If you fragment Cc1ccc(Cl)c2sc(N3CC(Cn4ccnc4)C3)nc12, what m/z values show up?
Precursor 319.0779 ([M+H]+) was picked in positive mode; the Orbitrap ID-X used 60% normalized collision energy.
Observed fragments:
41.038 97 C3H5+
81.044 384 C4H5N2+
106.052 282 C6H6N2+
109.076 999 C6H9N2+
119.060 251 C7H7N2+
121.076 753 C7H9N2+
183.998 263 C8H7ClNS+
211.009 364 C9H8ClN2S+
